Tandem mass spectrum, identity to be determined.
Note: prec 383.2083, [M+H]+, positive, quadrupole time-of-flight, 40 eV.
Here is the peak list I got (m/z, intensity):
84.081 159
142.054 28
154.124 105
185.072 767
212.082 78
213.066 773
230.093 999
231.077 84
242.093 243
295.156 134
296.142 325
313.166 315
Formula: C21H26N4O3
Smiles: Cc1cc(=O)c(C(=O)N2CCCC(NC(=O)C(C)C)C2)nn1-c1ccccc1
